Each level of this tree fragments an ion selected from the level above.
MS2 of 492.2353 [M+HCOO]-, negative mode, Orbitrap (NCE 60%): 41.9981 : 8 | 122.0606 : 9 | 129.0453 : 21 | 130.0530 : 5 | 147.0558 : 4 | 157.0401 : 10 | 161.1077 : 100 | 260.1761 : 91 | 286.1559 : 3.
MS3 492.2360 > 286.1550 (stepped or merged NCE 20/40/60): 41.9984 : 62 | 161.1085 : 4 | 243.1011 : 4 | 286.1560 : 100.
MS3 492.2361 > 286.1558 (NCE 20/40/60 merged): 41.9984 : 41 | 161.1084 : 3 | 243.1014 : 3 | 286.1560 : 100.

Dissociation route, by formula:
C25H30N7O4- -(C9H10N4O2)-> C16H20N3O2-
C25H30N7O4- -(C9H10N4O2)-> C16H20N3O2-
1. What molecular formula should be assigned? C24H29N7O2
2. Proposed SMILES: CCCC(NC(=O)Cc1ccc(-n2cnnn2)cc1)C(=O)Nc1cccc(N2CCCC2)c1
